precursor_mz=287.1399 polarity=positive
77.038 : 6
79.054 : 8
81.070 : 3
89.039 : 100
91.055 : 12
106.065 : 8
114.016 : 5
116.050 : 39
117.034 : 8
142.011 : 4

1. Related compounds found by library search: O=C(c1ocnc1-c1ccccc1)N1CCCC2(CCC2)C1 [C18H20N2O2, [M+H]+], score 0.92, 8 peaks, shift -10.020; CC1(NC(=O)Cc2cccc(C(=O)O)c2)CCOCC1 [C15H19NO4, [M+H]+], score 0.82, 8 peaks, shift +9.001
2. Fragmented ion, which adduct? [M+H]+
3. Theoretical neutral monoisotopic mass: 286.1317
4. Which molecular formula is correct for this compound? C16H18N2O3
5. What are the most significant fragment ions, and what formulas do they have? 116.050 C8H6N+, 106.065 C7H8N+, 81.070 C6H9+, 79.054 C6H7+, 77.038 C6H5+
6. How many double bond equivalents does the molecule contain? 9
7. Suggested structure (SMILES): CC(CO)(NC(=O)c1ocnc1-c1ccccc1)C1CC1
8. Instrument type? Bruker timsTOF Pro 2
9. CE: 60 eV
10. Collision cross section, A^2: 164.8
